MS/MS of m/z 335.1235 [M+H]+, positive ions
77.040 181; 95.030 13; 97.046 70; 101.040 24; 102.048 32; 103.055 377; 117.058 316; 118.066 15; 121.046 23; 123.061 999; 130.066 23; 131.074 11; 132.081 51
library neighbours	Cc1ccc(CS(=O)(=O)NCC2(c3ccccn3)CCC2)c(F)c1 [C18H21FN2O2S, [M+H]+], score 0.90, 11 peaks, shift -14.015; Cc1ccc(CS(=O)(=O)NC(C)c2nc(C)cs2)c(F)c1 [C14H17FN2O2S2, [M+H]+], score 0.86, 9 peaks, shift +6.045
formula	C17H19FN2O2S
precursor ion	C17H20FN2O2S+
fragments	123.061 C8H8F+; 97.046 C6H6F+
groups	sulfonamide, benzene ring, pyridine, aryl fluoride
smiles	Cc1ccc(CS(=O)(=O)NCC2(c3ccccn3)CC2)c(F)c1
instrument	Bruker timsTOF Pro 2
collision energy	60 eV
ccs	174.5
